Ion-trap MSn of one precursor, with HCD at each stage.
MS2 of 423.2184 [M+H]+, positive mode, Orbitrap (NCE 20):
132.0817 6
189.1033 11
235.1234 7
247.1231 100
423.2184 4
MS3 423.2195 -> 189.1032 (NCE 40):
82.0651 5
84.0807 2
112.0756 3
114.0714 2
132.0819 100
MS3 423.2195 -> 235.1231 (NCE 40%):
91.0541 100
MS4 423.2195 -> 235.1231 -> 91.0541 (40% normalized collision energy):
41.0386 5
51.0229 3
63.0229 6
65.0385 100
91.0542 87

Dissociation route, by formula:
C24H28FN4O2+ -(C16H14N2)-> C8H14FN2O2+
C24H28FN4O2+ -(C8H13FN2O2)-> C16H15N2+ -(C9H8N2)-> C7H7+
1. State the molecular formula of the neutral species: C24H27FN4O2
2. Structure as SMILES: O=C(CN1CCC(F)(CO)C1)NCc1cn(Cc2ccccc2)nc1-c1ccccc1
